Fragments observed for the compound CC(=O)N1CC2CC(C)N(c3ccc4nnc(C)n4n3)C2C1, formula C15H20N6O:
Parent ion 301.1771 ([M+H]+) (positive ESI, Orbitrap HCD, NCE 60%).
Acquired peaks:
add_peak(54.034, 0.18)
add_peak(68.049, 1.00)
add_peak(80.049, 0.18)
add_peak(82.065, 0.19)
add_peak(93.070, 0.27)
add_peak(96.081, 0.30)
add_peak(108.081, 0.27)
add_peak(110.096, 0.66)
add_peak(135.067, 0.62)
add_peak(150.078, 0.81)
add_peak(162.078, 0.16)
add_peak(174.078, 0.19)
add_peak(176.093, 0.40)
add_peak(242.140, 0.27)
add_peak(259.167, 0.31)
add_peak(301.178, 0.17)
